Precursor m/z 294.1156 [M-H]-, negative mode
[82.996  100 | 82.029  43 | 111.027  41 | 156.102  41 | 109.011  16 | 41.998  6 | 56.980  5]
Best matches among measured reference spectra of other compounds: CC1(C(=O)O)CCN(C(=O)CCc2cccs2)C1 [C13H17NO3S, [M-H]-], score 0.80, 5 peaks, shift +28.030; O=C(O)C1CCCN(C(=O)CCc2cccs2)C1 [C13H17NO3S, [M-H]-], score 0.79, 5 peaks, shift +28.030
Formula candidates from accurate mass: C12H19F2NO5 (-0.9 ppm), C12H23Cl2N3O (+3.6 ppm), C15H21NO3S (-4.5 ppm); 12 CHNOPSFCl formulas within 5 ppm
What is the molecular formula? C15H21NO3S
Product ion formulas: 156.102 C8H14NO2-, 111.027 C6H7S-, 109.011 C6H5S-, 82.996 C4H3S-, 82.029 C4H4NO-, 41.998 CNO-
Assigned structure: O=C(O)CCC1CCN(C(=O)CCc2cccs2)CC1
Instrument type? Orbitrap ID-X
CE: NCE 60
